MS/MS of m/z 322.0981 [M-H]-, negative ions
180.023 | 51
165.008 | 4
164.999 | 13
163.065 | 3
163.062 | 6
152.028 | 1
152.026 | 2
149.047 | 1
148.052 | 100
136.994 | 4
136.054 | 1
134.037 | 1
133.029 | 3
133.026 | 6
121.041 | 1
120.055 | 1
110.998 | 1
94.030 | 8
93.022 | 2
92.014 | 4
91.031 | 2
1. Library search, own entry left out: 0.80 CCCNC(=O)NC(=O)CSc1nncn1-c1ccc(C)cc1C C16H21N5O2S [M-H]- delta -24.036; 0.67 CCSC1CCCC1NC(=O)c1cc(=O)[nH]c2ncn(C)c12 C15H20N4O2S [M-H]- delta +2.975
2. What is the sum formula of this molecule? C13H17N5O3S
3. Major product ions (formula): 180.023 C7H6N3OS-; 148.052 C7H6N3O-
4. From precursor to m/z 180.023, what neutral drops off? C6H10N2O2
5. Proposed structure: CC(C)NC(=O)NC(=O)CSc1nnc(-c2ccco2)n1C
6. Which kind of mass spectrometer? Bruker timsTOF Pro 2
7. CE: 60 eV
8. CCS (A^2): 176.0
